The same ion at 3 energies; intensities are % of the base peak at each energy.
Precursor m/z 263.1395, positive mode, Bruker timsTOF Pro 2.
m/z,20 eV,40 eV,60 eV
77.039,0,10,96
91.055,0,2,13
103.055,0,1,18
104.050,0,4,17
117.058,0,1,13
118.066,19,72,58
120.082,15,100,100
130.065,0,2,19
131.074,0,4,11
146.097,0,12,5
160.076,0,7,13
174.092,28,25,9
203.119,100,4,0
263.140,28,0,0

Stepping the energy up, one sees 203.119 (C12H15N2O+) lose its lead to 120.082 (C8H10N+).
Question: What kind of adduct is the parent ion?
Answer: [M+H]+
Question: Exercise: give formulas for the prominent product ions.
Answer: 203.119 C12H15N2O+, 174.092 C11H12NO+, 160.076 C10H10NO+, 146.097 C10H12N+, 131.074 C9H9N+, 130.065 C9H8N+, 120.082 C8H10N+, 118.066 C8H8N+
Question: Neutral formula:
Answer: C14H18N2O3
Question: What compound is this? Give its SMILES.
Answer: c1ccc(N2C(=O)C(NC(=O)COC)CC2C)cc1
